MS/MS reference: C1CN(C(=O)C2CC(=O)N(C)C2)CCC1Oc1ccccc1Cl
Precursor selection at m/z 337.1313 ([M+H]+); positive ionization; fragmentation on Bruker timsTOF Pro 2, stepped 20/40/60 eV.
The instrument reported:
84.081 50 C5H10N+
98.060 15 C5H8NO+
138.092 25 C8H12NO+
209.129 30 C11H17N2O2+
266.094 25 C14H17ClNO2+
294.089 100 C15H17ClNO3+
337.131 87 C17H22ClN2O3+
Collision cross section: 179.7
